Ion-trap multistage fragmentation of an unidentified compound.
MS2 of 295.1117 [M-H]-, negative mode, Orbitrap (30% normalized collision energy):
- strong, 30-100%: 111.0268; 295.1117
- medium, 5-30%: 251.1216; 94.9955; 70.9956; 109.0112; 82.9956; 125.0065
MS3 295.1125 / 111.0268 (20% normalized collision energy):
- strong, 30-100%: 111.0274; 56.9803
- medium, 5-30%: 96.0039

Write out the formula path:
C14H19N2O3S-, minus C8H12N2O3 gives C6H7S-
FORMULA	C14H20N2O3S
SMILES	CCc1ccc(C(=O)N2CCCN(CC(=O)O)CC2)s1
